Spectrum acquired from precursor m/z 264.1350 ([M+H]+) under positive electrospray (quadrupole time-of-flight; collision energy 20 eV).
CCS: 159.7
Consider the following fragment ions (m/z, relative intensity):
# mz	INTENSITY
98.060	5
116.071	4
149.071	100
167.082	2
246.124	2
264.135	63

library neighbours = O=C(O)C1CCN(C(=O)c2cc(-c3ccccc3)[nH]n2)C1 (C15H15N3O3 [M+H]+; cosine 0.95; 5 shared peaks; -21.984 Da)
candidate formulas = C13H17N3O3 (+2.8 ppm), C8H18ClN7O (+6.0 ppm), C11H14FN7 (-6.6 ppm); 11 CHNOPSFCl formulas within 10 ppm
formula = C13H17N3O3
smiles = O=C(O)C1CCN(C(=O)c2n[nH]c3c2CCCC3)C1
